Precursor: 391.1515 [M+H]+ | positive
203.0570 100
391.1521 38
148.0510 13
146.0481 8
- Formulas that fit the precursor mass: C20H18N6O3 (+0.5 ppm), C14H23ClF4N4O2 (-0.9 ppm), C14H19N10O2P (+3.1 ppm), C17H27ClF4OS (+9.0 ppm); 137 CHNOPSFCl formulas within 10 ppm
- Formula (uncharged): C20H18N6O3
- Major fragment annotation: 203.0570 C9H7N4O2+; 148.0510 C7H6N3O+
- Give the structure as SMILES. Cc1c(C(=O)N2CCOC(c3cccc(C#N)c3)C2)cnn1-c1ccc(=O)[nH]n1
- Name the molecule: 3-{4-[5-methyl-1-(6-oxo-1,6-dihydropyridazin-3-yl)-1H-pyrazole-4-carbonyl]morpholin-2-yl}benzonitrile
- Instrument: Bruker timsTOF Pro 2
- Energy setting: 20/40/60 eV combined
- Collision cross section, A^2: 192.3
